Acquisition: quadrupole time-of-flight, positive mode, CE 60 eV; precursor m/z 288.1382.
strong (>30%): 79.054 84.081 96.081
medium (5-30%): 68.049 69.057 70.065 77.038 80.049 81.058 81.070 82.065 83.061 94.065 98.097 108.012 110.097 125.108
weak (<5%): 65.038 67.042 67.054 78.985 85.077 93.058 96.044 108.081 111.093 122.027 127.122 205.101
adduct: [M+H]+
fragments: 96.081 C6H10N+; 84.081 C5H10N+; 82.065 C5H8N+; 81.070 C6H9+; 79.054 C6H7+
formula: C12H21N3O3S
groups: tertiary amine, sulfonamide, piperidine
smiles: N(CC1CCCCN1Cc1cc(C)on1)S(C)(=O)=O
